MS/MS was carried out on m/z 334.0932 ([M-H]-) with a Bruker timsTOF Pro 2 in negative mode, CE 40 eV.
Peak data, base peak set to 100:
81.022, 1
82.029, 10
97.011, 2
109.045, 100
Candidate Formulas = C17H18FNO3S (+4.0 ppm), C12H13N7O5 (+7.9 ppm), C15H18ClN5S (+9.9 ppm); 69 CHNOPSFCl formulas within 10 ppm
Formula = C17H18FNO3S
Fragments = 109.045 C7H6F-, 82.029 C4H4NO-
Name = 3-({3-[(4-fluorophenyl)methyl]-3-hydroxypyrrolidin-1-yl}methyl)thiophene-2-carboxylic acid
Smiles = O=C(O)c1sccc1CN1CCC(O)(Cc2ccc(F)cc2)C1
